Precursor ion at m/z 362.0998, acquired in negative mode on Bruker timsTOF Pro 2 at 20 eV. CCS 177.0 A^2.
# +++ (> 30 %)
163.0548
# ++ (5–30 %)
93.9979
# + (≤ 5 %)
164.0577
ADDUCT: [M-H]-
FORMULA: C14H19F2N3O4S
FRAGMENTS: 163.0548 C5H11N2O2S-, 93.9979 CH4NO2S-
SMILES: CNS(=O)(=O)C1CCN(C(=O)NCc2ccc(OC(F)F)cc2)C1
